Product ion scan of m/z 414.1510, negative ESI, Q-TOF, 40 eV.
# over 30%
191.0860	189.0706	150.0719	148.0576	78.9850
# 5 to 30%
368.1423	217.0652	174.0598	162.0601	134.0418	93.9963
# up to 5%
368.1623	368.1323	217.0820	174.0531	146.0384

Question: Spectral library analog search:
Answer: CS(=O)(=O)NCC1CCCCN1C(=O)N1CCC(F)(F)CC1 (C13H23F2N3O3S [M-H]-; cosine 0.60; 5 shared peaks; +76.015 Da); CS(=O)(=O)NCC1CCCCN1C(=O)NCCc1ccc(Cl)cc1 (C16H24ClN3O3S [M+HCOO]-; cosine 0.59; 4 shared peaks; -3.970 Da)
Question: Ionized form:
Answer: [M+HCOO]-
Question: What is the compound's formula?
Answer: C17H24FN3O3S
Question: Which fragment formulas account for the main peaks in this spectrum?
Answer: 217.0652 C8H13N2O3S-, 191.0860 C7H15N2O2S-, 189.0706 C7H13N2O2S-, 174.0598 C7H12NO2S-, 150.0719 C9H9FN-, 148.0576 C9H7FN-, 93.9963 CH4NO2S-, 78.9850 CH3O2S-
Question: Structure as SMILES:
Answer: c12ccc(F)cc1CCN(C(=O)NCC1CCN(S(C)(=O)=O)CC1)C2
